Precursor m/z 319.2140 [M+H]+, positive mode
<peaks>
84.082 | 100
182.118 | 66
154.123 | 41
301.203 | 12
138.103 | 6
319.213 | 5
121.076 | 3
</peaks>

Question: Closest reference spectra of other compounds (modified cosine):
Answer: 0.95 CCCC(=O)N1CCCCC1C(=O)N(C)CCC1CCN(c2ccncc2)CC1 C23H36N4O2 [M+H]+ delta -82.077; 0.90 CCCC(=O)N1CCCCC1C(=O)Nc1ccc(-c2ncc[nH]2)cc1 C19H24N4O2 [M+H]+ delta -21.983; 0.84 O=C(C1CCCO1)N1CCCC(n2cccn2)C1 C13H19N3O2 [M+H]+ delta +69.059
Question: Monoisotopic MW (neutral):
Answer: 318.2056
Question: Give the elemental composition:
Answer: C17H26N4O2
Question: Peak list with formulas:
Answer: 182.118 C10H16NO2+; 154.123 C9H16NO+; 84.082 C5H10N+
Question: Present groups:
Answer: amide, pyridine, piperidine
Question: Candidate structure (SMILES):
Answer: CCCC(=O)N1CCCCC1C(=O)Nc1cccc(N(C)C)n1
Question: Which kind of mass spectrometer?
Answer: Bruker timsTOF Pro 2
Question: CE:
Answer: 20/40/60 eV combined
